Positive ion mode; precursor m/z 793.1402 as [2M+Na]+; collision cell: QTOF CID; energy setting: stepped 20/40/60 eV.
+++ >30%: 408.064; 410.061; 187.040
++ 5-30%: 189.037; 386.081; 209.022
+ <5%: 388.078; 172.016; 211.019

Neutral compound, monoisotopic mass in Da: 385.0751
Molecular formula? C17H20ClNO5S
Molecule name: N-(4-chloro-2,5-dimethoxyphenyl)-4-methoxy-2,3-dimethylbenzene-1-sulfonamide
Resolved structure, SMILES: COc1cc(NS(=O)(=O)c2ccc(OC)c(C)c2C)c(OC)cc1Cl
